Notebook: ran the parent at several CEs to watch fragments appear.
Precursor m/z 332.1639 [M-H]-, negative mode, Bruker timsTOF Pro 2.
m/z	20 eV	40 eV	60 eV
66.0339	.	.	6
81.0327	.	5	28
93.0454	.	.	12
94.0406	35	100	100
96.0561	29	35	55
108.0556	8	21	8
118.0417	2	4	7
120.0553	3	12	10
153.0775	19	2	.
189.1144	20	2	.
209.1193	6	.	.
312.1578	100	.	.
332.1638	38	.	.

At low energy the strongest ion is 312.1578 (C15H18N7O-), but at high energy 94.0406 (C4H4N3-) outgrows it.
Fragmentation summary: 312.1578 C15H18N7O-, 189.1144 C10H13N4-, 153.0775 C6H9N4O-, 120.0553 C6H6N3-, 108.0556 C5H6N3-, 96.0561 C4H6N3-, 94.0406 C4H4N3-, 93.0454 C5H5N2-. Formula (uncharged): C15H20FN7O. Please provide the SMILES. CN(CC1CC(F)CN1c1cccnn1)C(=O)Nc1ccnn1C.
